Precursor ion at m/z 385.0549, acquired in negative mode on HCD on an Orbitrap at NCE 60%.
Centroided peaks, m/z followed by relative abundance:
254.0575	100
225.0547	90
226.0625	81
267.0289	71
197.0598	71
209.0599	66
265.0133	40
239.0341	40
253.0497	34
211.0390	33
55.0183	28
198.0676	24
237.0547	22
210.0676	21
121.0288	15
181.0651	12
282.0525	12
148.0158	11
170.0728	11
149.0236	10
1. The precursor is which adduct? [M-H]-
2. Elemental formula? C19H14O9
3. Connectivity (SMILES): COc1cc(C)c2c(c1C=O)Oc1c(c(C)c(O)c3c1C(O)OC3=O)OC2=O
4. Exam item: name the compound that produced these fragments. Stictic acid
